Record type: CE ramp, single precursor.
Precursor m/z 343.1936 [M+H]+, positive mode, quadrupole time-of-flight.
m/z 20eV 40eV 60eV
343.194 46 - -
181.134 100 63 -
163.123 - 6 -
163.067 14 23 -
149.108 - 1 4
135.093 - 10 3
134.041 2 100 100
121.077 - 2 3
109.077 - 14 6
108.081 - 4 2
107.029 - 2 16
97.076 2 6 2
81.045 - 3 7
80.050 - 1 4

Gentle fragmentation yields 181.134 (C10H17N2O+) as the main ion, while stronger fragmentation makes 134.041 (C8H5FN+) the main ion.
Give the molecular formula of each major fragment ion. 181.134 C10H17N2O+, 163.067 C9H8FN2+, 134.041 C8H5FN+, 109.077 C6H9N2+, 107.029 C7H4F+
Anyone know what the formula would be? C19H23FN4O
Which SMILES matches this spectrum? CCn1cc(C2OCCCC2CNCc2ccc(C#N)c(F)c2)cn1
